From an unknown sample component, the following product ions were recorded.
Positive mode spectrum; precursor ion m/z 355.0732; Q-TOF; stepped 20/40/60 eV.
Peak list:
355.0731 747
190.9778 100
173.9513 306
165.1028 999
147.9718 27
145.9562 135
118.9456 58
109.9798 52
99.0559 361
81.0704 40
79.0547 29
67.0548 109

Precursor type [M+H]+; M(neutral) = 355.0732 - 1.0073 = 354.0659 Da.
Of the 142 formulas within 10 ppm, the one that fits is C15H16Cl2N4O2 (+2.5 ppm, RDBE 9).
Going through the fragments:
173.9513 C6H2Cl2NO+, loss of C9H15N3O
165.1028 C9H13N2O+, loss of C6H4Cl2N2O
145.9562 C5H2Cl2N+, loss of C10H15N3O2
99.0559 C4H7N2O+, loss of C11H10Cl2N2O
67.0548 C5H7+, loss of C10H10Cl2N4O2
Bond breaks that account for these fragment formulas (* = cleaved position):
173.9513 *C(=O)c1c(Cl)cncc1Cl
165.1028 *C1CCC(Cc2nnc(C)o2)C1
145.9562 *c1c(Cl)cncc1Cl
99.0559 *Cc1nnc(C)o1
All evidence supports C15H16Cl2N4O2 with the connectivity Cc1nnc(CC2CCC(NC(=O)c3c(Cl)cncc3Cl)C2)o1.
